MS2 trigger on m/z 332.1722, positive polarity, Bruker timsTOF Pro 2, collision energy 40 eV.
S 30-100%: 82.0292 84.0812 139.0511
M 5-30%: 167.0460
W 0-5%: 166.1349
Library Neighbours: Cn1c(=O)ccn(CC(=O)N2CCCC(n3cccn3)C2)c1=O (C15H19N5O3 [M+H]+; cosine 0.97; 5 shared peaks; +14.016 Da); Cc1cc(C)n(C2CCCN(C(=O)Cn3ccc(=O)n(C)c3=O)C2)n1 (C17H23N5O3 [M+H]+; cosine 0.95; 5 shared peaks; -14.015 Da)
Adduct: [M+H]+
Formula: C16H21N5O3
Fragments: 167.0460 C7H7N2O3+, 166.1349 C9H16N3+, 139.0511 C6H7N2O2+, 84.0812 C5H10N+, 82.0292 C4H4NO+
Diagnostic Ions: 84.0812 = tetrahydropyridinium (piperidine type)
Groups: amide, piperidine, pyrazole, pyrimidine
Smiles: Cc1cnn(C2CCCN(C(=O)Cn3ccc(=O)n(C)c3=O)C2)c1
Name: 3-methyl-1-{2-[3-(4-methyl-1H-pyrazol-1-yl)piperidin-1-yl]-2-oxoethyl}-1,2,3,4-tetrahydropyrimidine-2,4-dione
